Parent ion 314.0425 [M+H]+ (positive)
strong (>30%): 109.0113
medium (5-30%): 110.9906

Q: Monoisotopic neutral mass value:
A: 313.0344
Q: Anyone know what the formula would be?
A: C15H11N3OS2
Q: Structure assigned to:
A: 2-({[5-(thiophen-2-yl)-1,3-oxazol-2-yl]methyl}sulfanyl)-1H-1,3-benzodiazole
Q: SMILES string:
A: c1csc(-c2cnc(CSc3nc4ccccc4[nH]3)o2)c1
Q: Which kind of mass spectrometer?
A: Bruker timsTOF Pro 2
Q: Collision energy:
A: 60 eV
Q: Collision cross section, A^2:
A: 173.3
